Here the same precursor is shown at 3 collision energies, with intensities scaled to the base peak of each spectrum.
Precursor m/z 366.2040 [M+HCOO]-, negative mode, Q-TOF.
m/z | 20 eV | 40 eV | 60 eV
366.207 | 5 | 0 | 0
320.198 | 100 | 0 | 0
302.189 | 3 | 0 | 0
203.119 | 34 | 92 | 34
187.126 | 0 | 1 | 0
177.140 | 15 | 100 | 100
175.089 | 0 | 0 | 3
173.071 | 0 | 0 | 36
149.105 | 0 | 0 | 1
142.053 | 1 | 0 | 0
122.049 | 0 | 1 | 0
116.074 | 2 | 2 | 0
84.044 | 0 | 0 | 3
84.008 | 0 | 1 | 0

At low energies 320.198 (C17H26N3O3-) dominates the spectrum; 177.140 (C11H17N2-) does so at high energies.
Formula: C17H27N3O3
Structure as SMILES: CCC(C)c1nc(C)c(CC(=O)N2CC(O)CC2CO)c(C)n1
